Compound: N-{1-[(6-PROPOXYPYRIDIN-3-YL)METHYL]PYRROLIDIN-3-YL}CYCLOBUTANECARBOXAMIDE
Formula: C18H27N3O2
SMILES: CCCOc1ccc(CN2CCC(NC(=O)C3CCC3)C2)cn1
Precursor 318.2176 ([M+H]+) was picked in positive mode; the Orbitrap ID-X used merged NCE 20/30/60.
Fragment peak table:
M/Z;rel_int
108.044;100
150.091;48
318.218;25
80.049;10
53.038;4
